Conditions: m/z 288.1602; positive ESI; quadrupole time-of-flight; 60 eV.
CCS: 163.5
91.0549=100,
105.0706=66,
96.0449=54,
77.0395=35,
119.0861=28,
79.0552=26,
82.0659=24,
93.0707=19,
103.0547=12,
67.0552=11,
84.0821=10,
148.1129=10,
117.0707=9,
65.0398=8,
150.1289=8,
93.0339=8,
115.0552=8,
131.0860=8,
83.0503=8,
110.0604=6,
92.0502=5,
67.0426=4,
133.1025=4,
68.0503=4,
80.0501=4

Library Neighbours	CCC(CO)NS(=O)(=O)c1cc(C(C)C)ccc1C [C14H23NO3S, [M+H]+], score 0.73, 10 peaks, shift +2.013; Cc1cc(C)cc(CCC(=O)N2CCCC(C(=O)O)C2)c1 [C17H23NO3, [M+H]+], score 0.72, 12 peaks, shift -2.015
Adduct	[M+H]+
Candidate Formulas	C12H24F3NOS (-0.5 ppm), C14H22FNO4 (-1.3 ppm), C17H21NO3 (+2.7 ppm), C7H19F2N7O3 (+4.1 ppm), C12H21F4NO2 (+7.2 ppm); 17 CHNOPSFCl formulas within 10 ppm
Formula	C17H21NO3
Fragments	119.0861 C9H11+; 105.0706 C8H9+; 96.0449 C5H6NO+; 93.0707 C7H9+; 91.0549 C7H7+; 82.0659 C5H8N+; 79.0552 C6H7+; 77.0395 C6H5+
Smiles	C12CN(C(=O)C3(C(=O)O)CC=CC3)CC1(C)C1C=CC2C1
